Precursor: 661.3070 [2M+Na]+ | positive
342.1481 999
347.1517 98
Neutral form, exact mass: 319.1584. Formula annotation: C18H22FNO3. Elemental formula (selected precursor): C36H44F2N2NaO6+. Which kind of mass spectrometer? Bruker timsTOF Pro 2. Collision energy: 40 eV. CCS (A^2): 259.4.
